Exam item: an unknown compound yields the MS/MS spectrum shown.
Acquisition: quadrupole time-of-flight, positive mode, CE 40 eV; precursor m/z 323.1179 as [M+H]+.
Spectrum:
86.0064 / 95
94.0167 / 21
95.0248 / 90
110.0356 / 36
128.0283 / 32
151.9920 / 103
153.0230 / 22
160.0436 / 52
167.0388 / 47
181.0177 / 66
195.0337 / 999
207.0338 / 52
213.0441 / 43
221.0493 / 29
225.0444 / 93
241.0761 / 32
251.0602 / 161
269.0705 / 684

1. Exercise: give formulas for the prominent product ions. 269.0705 C10H13N4O3S+; 251.0602 C10H11N4O2S+; 195.0337 C7H7N4OS+
2. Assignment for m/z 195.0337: C7H7N4OS+
3. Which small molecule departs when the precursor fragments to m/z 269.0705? C4H6
4. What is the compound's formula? C14H18N4O3S
5. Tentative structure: c1cc(-c2nnc(N3CCOC(COCC4CC4)C3)s2)no1
